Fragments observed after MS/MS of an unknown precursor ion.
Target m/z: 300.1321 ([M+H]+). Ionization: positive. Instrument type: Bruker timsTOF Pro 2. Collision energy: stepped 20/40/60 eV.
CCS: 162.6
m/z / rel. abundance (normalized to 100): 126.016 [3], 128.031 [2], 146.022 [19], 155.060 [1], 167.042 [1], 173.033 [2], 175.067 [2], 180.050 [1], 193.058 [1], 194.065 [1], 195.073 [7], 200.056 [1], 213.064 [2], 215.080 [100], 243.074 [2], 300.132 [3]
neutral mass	299.1245
precursor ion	C14H17F3N3O+
fragments	215.080 C10H10F3N2+, 146.022 C6H3F3N+
formula	C14H16F3N3O
rdbe	7
groups	amide, pyridine, pyrrolidine, trifluoromethyl
smiles	O=C(NC1CC1)C1CCCN1c1cccc(C(F)(F)F)n1
